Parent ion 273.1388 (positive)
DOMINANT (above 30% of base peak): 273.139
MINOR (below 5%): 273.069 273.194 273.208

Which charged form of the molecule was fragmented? [M+H]+. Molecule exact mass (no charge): 272.1313. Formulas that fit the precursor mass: C19H16N2 (+0.6 ppm), C8H21FN4O3S (-1.2 ppm), C6H15F3N8O (-2.1 ppm), C9H14F2N8 (+2.1 ppm), C8H19ClF2N6 (-4.6 ppm); 9 CHNOPSFCl formulas within 5 ppm. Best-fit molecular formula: C19H16N2. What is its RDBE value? 13. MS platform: Orbitrap ID-X. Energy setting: NCE 20.
